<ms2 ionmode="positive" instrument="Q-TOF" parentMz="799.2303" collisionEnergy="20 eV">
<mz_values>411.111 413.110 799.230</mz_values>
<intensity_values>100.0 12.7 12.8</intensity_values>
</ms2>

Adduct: [2M+Na]+
Neutral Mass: 388.1205
Formula: C18H20N4O4S
Precursor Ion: C36H40N8NaO8S2+
